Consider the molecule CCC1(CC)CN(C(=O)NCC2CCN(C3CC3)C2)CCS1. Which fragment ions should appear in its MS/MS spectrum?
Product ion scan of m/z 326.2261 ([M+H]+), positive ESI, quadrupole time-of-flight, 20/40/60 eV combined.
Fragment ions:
   Product m/z              I     assignment
        82.066             32         C5H8N+
       104.017             28       C3H6NOS+
       122.097             66        C8H12N+
       124.113             27        C8H14N+
       125.072             86       C6H9N2O+
       160.116             40       C8H18NS+
       167.119            999      C9H15N2O+
       326.226            480    C17H32N3OS+
